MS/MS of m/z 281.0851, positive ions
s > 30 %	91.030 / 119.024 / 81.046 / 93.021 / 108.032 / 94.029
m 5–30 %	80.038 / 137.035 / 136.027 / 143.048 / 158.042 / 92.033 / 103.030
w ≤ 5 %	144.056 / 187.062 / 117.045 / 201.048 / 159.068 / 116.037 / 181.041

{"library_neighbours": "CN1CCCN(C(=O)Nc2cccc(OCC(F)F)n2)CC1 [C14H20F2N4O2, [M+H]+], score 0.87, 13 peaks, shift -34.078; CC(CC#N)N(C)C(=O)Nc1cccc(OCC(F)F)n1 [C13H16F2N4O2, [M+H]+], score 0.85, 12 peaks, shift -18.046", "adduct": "[M+H]+", "candidate_formulas": "C9H11F3N4O3 (-1.8 ppm), C12H10F2N4O2 (+2.3 ppm), C8H15F3O7 (+3.0 ppm), C15H9FN4O (+6.4 ppm), C11H20O4S2 (-8.8 ppm); 36 CHNOPSFCl formulas within 10 ppm", "formula": "C12H10F2N4O2", "fragments": "201.048 C8H7F2N2O2+, 187.062 C9H7N4O+, 158.042 C7H6F2NO+, 137.035 C6H5N2O2+, 136.027 C6H4N2O2+, 119.024 C6H3N2O+, 108.032 C5H4N2O+, 94.029 C5H4NO+", "smiles": "O=C(Nc1cccc(OCC(F)F)n1)c1ccnnc1", "instrument": "Bruker timsTOF Pro 2", "collision_energy": "60 eV", "ccs": "154.6"}
